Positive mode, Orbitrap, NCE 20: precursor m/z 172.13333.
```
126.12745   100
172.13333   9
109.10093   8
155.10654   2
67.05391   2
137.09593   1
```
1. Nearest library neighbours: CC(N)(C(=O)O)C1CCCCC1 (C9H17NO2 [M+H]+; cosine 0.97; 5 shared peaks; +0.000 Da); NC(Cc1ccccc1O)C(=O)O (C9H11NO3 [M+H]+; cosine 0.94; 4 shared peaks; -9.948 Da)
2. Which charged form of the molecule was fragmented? [M+H]+
3. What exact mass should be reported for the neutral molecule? 171.1259
4. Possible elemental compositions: C9H17NO2 (+0.7 ppm)
5. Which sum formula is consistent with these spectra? C9H17NO2
6. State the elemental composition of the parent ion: C9H18NO2+
7. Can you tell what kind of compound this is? Organic acids and derivatives / Carboxylic acids and derivatives
8. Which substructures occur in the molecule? carboxylic acid; primary amine
9. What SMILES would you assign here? NC1(C(=O)O)CCC(CC)CC1
10. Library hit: 1-Amino-4-ethylcyclohexanecarboxylic acid
